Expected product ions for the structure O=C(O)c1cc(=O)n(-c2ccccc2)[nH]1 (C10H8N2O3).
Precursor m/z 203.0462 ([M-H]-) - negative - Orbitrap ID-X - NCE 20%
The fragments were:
40.019 999
65.998 690 C3NO-
116.050 354
117.046 204
159.056 708 C9H7N2O-
203.046 34 C10H7N2O3-
